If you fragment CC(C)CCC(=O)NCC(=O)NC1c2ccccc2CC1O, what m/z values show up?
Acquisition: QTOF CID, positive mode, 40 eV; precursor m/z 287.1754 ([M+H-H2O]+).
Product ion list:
77.040 : 0.03 = C6H5+
79.055 : 0.08 = C6H7+
81.071 : 0.20 = C6H9+
91.055 : 0.07 = C7H7+
99.082 : 0.04 = C6H11O+
103.055 : 0.05 = C8H7+
105.071 : 0.26 = C8H9+
115.055 : 1.00 = C9H7+
117.058 : 0.05 = C8H7N+
132.081 : 0.61 = C9H10N+
133.066 : 0.93 = C9H9O+
144.081 : 0.06 = C10H10N+
160.076 : 0.04 = C10H10NO+
189.103 : 0.13 = C11H13N2O+
CCS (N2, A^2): 171.1
